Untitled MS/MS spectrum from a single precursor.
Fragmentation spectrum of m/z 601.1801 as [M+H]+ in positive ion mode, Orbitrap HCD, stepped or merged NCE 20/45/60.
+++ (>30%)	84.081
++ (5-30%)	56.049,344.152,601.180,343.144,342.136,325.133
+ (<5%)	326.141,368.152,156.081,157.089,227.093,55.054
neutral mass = 600.1710
fragments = 157.089 C11H11N+, 156.081 C11H10N+, 84.081 C5H10N+, 56.049 C3H6N+
formula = C31H29ClN6O3S
groups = secondary amine, aniline nitrogen, sulfonamide, benzene ring, pyridine, piperidine, pyrimidine
name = Kira8
smiles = Cc1ccc2c(NS(=O)(=O)c3ccccc3Cl)cccc2c1Oc1ncccc1-c1ccnc(NC2CCCNC2)n1
